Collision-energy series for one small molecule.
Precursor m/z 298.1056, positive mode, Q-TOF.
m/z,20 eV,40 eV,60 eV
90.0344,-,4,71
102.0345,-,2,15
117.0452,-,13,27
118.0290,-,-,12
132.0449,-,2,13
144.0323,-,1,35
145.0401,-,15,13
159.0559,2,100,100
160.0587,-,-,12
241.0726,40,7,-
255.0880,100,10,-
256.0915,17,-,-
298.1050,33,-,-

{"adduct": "[M+H]+", "fragments": "118.0290 C7H4NO+, 102.0345 C7H4N+, 90.0344 C6H4N+", "formula": "C13H11N7O2", "smiles": "n1[nH]c(=O)ccc1C(=O)Nc1cccc(-c2nnnn2C)c1"}
